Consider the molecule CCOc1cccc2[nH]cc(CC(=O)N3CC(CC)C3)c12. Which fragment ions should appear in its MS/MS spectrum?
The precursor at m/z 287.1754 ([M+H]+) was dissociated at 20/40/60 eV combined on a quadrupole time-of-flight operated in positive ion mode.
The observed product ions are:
BIG PEAKS [>30%]: [86.098 [C5H12N+],146.061 [C9H8NO+],174.092 [C11H12NO+],287.176 [C17H23N2O2+]]
MID-SIZE PEAKS [5-30%]: [103.055,117.058 [C8H7N+],118.066 [C8H8N+],130.066 [C9H8N+],131.074 [C9H9N+],145.053 [C9H7NO+],146.097 [C10H12N+],159.069 [C10H9NO+],258.137 [C15H18N2O2+],259.145 [C15H19N2O2+]]
SMALL PEAKS [<5%]: [77.040 [C6H5+],91.056,128.050 [C9H6N+],129.070,156.082 [C11H10N+],174.055 [C10H8NO2+]]
CCS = 253.2
